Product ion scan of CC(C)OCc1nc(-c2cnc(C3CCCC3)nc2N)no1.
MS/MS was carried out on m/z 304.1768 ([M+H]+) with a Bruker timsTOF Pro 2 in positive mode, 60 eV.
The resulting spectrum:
Abundant: 189.114 147.067
Less abundant: 159.068 94.041 204.126 161.081 205.111 134.059
CCS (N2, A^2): 180.4
